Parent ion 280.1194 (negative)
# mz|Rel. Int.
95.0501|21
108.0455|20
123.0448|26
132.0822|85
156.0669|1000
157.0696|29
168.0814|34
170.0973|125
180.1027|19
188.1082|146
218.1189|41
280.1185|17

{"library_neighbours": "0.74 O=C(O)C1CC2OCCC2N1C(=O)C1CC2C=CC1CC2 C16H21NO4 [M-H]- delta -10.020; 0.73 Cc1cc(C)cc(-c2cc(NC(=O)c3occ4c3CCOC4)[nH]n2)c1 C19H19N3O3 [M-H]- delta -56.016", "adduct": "[M-H]-", "formula": "C14H19NO5", "fragments": "218.1189 C13H16NO2-, 188.1082 C12H14NO-, 170.0973 C12H12N-, 168.0814 C12H10N-, 156.0669 C7H10NO3-, 132.0822 C9H10N-", "groups": "carboxylic acid, amide, pyrrolidine", "smiles": "O=C(O)C1CC2OCCC2N1C(=O)C1CC2CCC1O2", "instrument": "Bruker timsTOF Pro 2", "collision_energy": "40 eV", "ccs": "165.0"}
